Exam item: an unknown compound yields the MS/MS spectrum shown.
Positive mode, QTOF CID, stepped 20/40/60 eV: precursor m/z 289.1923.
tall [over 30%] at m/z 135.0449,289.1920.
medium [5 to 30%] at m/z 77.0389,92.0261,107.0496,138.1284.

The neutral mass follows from [M+H]+ as 289.1923 - 1.0073 = 288.1850 Da.
A 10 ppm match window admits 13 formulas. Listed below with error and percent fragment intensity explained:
C10H24N8S +1.9 ppm, 87%
C17H24N2O2 +4.3 ppm, 100%
C10H21FN8O +9.7 ppm, 30%
C17H24N2O2 (+4.3 ppm, RDBE 7) gives the best fit to the product ions.
What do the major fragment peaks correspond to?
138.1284 C9H16N+, loss of C8H9NO2
135.0449 C8H7O2+, loss of C9H18N2; methylenedioxybenzyl or methoxybenzoyl
107.0496 C7H7O+, loss of C10H18N2O
92.0261 C6H4O+, loss of C11H21N2O
77.0389 C6H5+, loss of C11H20N2O2; phenyl
Structural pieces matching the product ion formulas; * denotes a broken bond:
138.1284 *CC1CCN(C2CC2)CC1
135.0449 *C(=O)c1ccc(OC)cc1
107.0496 *c1ccc(OC)cc1
92.0261 *Oc1ccc(*)cc1
Answer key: N-[(1-cyclopropylpiperidin-4-yl)methyl]-4-methoxybenzamide (C17H24N2O2); SMILES COc1ccc(C(=O)NCC2CCN(C3CC3)CC2)cc1
